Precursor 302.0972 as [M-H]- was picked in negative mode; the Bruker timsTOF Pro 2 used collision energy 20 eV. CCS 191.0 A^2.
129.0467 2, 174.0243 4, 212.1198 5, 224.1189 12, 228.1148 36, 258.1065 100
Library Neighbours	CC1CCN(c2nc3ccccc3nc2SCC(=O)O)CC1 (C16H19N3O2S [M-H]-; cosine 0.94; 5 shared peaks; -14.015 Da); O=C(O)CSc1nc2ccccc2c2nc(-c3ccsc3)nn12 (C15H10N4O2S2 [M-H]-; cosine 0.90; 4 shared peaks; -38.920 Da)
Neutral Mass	303.1041
Formula	C15H17N3O2S
Fragments	258.1065 C14H16N3S-, 212.1198 C13H14N3-, 174.0243 C9H6N2S-
Name	2-{[3-(piperidin-1-yl)quinoxalin-2-yl]sulfanyl}acetic acid
Smiles	O=C(O)CSc1nc2ccccc2nc1N1CCCCC1
